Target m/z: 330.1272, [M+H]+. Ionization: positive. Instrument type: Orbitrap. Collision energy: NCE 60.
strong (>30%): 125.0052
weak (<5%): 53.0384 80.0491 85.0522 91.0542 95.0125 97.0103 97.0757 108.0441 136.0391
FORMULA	C17H19N3O2S
SMILES	Cc1csc(C(=O)NCC(c2ccco2)n2nc(C)cc2C)c1
